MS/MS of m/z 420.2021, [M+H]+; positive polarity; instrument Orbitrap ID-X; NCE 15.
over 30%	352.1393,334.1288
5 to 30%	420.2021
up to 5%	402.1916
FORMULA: C22H29NO7
RDBE: 9
CLASS: Carboxylic acids and derivatives / Amino acids, peptides, and analogues
GROUPS: carboxylic acid, lactam, methoxy, benzene ring, prenyl
SMILES: CCC(C)C(C(=O)O)N1Cc2c(OCC=C(C)C)c(C)c(OC)c(C(=O)O)c2C1=O
